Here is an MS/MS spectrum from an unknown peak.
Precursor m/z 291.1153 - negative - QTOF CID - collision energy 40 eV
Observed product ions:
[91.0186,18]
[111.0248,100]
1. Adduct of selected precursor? [M-H]-
2. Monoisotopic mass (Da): 292.1223
3. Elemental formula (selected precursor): C15H16FN2O3-
4. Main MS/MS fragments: 111.0248 C6H4FO-, 91.0186 C6H3O-
5. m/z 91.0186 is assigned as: C6H3O-
6. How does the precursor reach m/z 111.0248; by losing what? C9H12N2O2
7. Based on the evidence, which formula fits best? C15H17FN2O3
8. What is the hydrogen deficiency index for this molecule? 8
9. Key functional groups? amide, phenol, benzene ring, aryl fluoride
10. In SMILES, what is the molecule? Cc1noc(C)c1CCCNC(=O)c1c(O)cccc1F
11. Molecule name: N-[3-(3,5-dimethyl-1,2-oxazol-4-yl)propyl]-2-fluoro-6-hydroxybenzamide
